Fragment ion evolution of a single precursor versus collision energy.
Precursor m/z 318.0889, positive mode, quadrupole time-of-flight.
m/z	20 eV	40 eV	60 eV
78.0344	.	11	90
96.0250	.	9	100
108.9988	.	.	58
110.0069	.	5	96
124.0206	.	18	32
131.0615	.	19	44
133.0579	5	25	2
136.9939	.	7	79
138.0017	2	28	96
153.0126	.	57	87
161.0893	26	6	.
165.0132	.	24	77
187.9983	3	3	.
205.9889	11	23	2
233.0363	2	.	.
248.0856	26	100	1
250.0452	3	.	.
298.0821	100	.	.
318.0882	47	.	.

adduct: [M+H]+
formula: C13H14F3N3OS
smiles: CCN(CC(C)C#N)C(=O)c1cccnc1SC(F)(F)F
name: N-(2-cyano-2-methylethyl)-N-ethyl-2-[(trifluoromethyl)sulfanyl]pyridine-3-carboxamide
